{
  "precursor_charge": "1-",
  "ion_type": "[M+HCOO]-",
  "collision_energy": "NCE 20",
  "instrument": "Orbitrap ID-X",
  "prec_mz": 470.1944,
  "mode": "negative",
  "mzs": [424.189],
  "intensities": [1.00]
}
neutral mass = 425.1964
candidate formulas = C20H28FN3O6 (0.0 ppm), C18H30F3N3O3S (+0.5 ppm), C24H23N7O (-0.5 ppm), C29H25F2N (+1.6 ppm), C15H29ClFN7O4 (+2.0 ppm); 57 CHNOPSFCl formulas within 5 ppm
formula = C24H23N7O
smiles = O=C(c1ccc2nc[nH]c2c1)N1CCN(c2nc(-c3ccccn3)nc3c2CCC3)CC1
